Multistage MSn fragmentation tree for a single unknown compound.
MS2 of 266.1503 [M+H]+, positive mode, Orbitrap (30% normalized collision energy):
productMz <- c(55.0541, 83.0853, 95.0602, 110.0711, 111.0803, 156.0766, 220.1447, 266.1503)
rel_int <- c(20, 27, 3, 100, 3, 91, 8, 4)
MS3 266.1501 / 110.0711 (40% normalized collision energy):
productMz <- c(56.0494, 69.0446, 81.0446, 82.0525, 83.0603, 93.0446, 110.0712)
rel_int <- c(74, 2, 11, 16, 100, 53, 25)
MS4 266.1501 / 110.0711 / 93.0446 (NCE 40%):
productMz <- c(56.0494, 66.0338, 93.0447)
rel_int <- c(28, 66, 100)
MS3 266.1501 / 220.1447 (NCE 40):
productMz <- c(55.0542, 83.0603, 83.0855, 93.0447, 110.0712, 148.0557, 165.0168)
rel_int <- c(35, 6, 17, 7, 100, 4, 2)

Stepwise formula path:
C13H20N3O3+, minus C8H12O3 gives C5H8N3+, minus H3N gives C5H5N2+
C13H20N3O3+, minus CH2O2 gives C12H18N3O+
formula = C13H19N3O3
smiles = CC1(C)CC(C(=O)NC(Cc2cnc[nH]2)C(=O)O)C1
